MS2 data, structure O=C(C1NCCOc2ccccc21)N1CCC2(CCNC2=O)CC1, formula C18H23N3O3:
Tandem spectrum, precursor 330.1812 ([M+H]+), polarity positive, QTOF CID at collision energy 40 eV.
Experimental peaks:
148.0759 100
155.1185 38
153.1025 5
183.1133 3
131.0498 2
Ion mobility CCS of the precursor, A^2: 173.3
